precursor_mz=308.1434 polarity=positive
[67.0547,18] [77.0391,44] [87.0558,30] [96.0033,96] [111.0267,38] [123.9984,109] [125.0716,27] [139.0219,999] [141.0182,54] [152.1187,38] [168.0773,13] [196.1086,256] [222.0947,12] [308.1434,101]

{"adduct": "[M+H]+", "neutral_mass": "307.1354", "candidate_formulas": "C13H15F2N7 (+1.4 ppm), C15H21N3O2S (+2.2 ppm), C12H19F2N3O4 (+5.7 ppm), C10H19F2N7S (-9.6 ppm); 30 CHNOPSFCl formulas within 10 ppm", "formula": "C15H21N3O2S", "rdbe": "7", "groups": "amide, urea, piperidine, thiophene", "smiles": "CCc1ccc(C(=O)N2CCC(N3CCNC3=O)CC2)s1", "instrument": "Bruker timsTOF Pro 2", "collision_energy": "stepped 20/40/60 eV", "ccs": "169.1"}
